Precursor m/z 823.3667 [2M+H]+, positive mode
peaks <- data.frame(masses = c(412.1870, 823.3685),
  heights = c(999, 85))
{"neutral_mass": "411.1794", "formula": "C22H25N3O5", "fragments": "412.1870 C22H26N3O5+", "instrument": "Bruker timsTOF Pro 2", "collision_energy": "20 eV", "ccs": "280.0"}
